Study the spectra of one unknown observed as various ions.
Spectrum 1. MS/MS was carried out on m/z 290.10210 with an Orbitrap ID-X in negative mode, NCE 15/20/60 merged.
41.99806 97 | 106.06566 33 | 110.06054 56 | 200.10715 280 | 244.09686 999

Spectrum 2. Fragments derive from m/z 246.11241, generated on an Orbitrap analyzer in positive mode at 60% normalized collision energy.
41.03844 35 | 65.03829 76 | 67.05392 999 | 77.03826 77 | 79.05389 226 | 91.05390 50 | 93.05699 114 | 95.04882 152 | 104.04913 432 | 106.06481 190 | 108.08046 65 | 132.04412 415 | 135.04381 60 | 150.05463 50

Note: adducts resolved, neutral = 245.1039 from 290.10210 as [M+HCOO]-, 245.1051 from 246.11241 as [M+H]+.
FORMULA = C14H15NO3
FRAGMENTS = from the [M+H]+ precursor, 132.04412 C8H6NO+, 106.06481 C7H8N+, 104.04913 C7H6N+, 79.05389 C6H7+, 67.05392 C5H7+
SMILES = Cc1ccc(NC(=O)C2CC=CC2)cc1C(=O)O
